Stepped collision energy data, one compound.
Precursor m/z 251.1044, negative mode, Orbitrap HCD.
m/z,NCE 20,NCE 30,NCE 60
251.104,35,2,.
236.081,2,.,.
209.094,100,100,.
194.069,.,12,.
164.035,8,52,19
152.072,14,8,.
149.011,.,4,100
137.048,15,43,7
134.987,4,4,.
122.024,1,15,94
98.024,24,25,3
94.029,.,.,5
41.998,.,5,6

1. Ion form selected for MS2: [M-H]-
2. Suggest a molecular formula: C12H16N2O4
3. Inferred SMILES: COc1ccc(OC)c(NC(=O)CNC(C)=O)c1
